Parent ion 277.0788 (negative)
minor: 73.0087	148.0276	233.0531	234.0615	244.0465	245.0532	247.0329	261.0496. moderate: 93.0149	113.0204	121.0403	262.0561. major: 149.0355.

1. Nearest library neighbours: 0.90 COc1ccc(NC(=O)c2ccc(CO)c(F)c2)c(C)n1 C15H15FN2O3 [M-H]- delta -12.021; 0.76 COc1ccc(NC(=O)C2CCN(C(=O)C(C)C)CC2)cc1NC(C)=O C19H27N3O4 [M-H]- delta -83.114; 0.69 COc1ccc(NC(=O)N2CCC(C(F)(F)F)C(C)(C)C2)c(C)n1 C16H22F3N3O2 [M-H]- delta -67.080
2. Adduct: [M-H]-
3. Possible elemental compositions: C17H11FN2O (+1.9 ppm), C14H12F2N2O2 (-2.2 ppm), C13H20Cl2O2 (+7.3 ppm), C13H17ClF2O2 (-8.8 ppm); 35 CHNOPSFCl formulas within 10 ppm
4. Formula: C14H12F2N2O2
5. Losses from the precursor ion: CH3 (a methyl radical) to 262.0561
6. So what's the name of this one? 3,5-difluoro-N-(6-methoxy-2-methylpyridin-3-yl)benzamide
7. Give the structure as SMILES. COc1ccc(NC(=O)c2cc(F)cc(F)c2)c(C)n1
8. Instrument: Bruker timsTOF Pro 2
9. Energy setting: 40 eV
10. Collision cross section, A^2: 160.7
